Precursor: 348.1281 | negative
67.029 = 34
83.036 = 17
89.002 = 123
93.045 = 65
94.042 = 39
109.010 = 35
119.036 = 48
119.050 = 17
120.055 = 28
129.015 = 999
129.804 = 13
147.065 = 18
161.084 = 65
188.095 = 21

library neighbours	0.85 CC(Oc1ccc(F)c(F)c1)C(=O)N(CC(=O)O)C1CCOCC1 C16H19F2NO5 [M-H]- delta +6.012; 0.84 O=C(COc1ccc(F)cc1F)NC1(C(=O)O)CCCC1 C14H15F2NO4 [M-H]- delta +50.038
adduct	[M-H]-
formula	C16H17F2N5O2
rdbe	10
smiles	CCc1cc(NCC(O)COc2ccc(F)c(F)c2)n2ncnc2n1
instrument	Bruker timsTOF Pro 2
collision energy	60 eV
ccs	188.2
